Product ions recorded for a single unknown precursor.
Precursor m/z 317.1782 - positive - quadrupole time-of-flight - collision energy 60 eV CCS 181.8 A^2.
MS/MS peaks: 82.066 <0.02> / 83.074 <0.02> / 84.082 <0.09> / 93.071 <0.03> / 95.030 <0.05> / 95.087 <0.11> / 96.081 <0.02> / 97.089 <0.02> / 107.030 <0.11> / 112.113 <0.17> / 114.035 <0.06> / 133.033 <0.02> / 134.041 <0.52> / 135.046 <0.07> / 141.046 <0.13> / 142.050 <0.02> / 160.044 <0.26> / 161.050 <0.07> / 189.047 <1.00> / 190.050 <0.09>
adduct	[M+H]+
precursor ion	C17H22FN4O+
diagnostic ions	84.082 = tetrahydropyridinium (piperidine type)
formula	C17H21FN4O
groups	amide, primary amine, benzene ring, piperidine, pyrazole, aryl fluoride
smiles	CC(N)C1CCCCN1C(=O)c1ccn(-c2cccc(F)c2)n1
